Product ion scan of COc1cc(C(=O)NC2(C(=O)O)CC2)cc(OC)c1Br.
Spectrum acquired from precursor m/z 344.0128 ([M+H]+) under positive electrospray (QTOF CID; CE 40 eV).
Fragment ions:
medium [5-30%] at m/z 79.0572; 108.0580; 154.9501; 184.9236; 186.9760.
large [>30%] at m/z 199.9473; 214.9700; 242.9652.
Collision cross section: 171.1
